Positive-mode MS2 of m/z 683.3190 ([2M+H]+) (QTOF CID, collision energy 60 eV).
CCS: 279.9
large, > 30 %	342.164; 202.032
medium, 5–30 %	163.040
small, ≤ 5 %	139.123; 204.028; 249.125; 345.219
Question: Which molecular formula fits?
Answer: C19H23N3OS
Question: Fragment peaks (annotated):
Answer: 342.164 C19H24N3OS+; 202.032 C11H8NOS+; 139.123 C8H15N2+
Question: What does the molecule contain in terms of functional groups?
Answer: amide, tertiary amine, benzene ring, piperidine, pyrrolidine, thiazole
Question: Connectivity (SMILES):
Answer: n1c(-c2ccc(C(=O)N3CC4CCN(C)CC4C3)cc2)csc1C
Question: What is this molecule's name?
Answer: rac-4-{4-[(3aR,7aR)-5-methyl-octahydro-1H-pyrrolo[3,4-c]pyridine-2-carbonyl]phenyl}-2-methyl-1,3-thiazole
